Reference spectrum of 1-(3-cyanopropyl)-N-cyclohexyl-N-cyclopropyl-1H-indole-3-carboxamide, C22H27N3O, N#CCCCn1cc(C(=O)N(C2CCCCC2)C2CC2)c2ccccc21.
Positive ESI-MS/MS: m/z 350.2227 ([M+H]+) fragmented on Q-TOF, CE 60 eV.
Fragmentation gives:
89.0386/73 115.0417/36 116.0499/551 129.0602/179 130.0655/174 143.0367/394 143.0730/94 144.0447/999 155.0624/56 156.0813/60 157.0527/50 158.0604/47 166.0657/29 167.0732/31 170.0606/51 211.0871/786
CCS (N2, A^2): 185.9
